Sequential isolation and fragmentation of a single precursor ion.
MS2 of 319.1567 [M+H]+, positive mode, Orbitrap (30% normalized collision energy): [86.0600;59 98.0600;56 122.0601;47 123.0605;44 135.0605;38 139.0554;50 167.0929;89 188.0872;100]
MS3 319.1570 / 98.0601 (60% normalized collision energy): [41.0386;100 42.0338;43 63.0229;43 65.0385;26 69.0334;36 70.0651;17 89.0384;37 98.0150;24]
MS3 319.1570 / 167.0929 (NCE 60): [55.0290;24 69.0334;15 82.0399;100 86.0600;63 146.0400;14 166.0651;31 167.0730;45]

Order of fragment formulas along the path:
C16H20FN4O2+, minus C11H12FN3O gives C5H8NO+
C16H20FN4O2+, minus C9H9FO gives C7H11N4O+
Q: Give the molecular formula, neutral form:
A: C16H19FN4O2
Q: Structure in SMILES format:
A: Cc1cc(F)ccc1C(O)Cn1cc(CN2CCCC2=O)nn1
